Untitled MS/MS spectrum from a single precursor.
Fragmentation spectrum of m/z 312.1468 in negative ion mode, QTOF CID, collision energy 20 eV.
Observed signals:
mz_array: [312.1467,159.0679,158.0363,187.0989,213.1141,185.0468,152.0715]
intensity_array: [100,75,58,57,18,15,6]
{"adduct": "[M-H]-", "formula": "C16H19N5O2", "smiles": "N(CC)(CC(=C)C)C(=O)C(=O)Nc1ccc(-n2cncn2)cc1", "name": "N-ethyl-N-(2-methylprop-2-en-1-yl)-N'-[4-(1H-1,2,4-triazol-1-yl)phenyl]ethanediamide"}
